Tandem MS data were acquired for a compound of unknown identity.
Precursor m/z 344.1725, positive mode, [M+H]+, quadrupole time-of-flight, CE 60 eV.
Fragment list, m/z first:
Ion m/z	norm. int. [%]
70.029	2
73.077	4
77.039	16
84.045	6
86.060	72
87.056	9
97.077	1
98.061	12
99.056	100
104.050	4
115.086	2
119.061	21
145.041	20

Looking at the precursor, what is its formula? C17H22N5O3+
Which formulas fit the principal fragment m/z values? 145.041 C8H5N2O+; 119.061 C7H7N2+; 99.056 C4H7N2O+; 98.061 C5H8NO+; 87.056 C3H7N2O+; 86.060 C4H8NO+; 84.045 C4H6NO+; 77.039 C6H5+
Label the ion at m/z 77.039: C6H5+
Which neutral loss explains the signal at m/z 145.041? C9H17N3O2
Which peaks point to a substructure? 77.039 = phenyl
What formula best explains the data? C17H21N5O3
Substructures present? lactam; urea; benzene ring
What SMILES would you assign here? CC(CNC(=O)N1CCNC(=O)CC1)c1nc(-c2ccccc2)no1
